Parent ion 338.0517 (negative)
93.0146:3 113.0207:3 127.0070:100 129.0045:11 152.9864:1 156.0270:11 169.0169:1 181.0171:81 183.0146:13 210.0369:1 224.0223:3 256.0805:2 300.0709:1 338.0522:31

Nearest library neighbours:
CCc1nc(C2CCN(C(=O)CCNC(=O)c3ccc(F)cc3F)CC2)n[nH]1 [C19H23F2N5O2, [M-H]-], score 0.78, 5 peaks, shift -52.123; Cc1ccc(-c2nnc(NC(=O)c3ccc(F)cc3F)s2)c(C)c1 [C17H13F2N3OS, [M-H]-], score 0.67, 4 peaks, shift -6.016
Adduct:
[M-H]-
Monoisotopic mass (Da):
339.0586
Q: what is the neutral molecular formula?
C15H12ClF2N3O2
What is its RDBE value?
10
Groups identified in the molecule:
amide; benzene ring; pyridine; aryl fluoride; aryl chloride
What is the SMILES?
O=C(CCNC(=O)c1ccc(F)cc1F)Nc1ccc(Cl)cn1
Common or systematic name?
N-(5-chloropyridin-2-yl)-3-[(2,4-difluorophenyl)formamido]propanamide
Which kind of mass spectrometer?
Bruker timsTOF Pro 2
CE:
20/40/60 eV combined
CCS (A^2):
172.2
